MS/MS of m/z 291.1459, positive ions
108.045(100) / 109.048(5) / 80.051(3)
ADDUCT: [M+H]+
CANDIDATE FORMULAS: C14H18N4O3 (+2.5 ppm), C14H18F4N2 (-6.9 ppm), C13H22O7 (+7.1 ppm); 19 CHNOPSFCl formulas within 10 ppm
FORMULA: C14H18N4O3
SMILES: COC1CC(c2nnc(C)o2)N(C(=O)c2cc[nH]c2C)C1
INSTRUMENT: Bruker timsTOF Pro 2
COLLISION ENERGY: 40 eV
CCS: 166.1
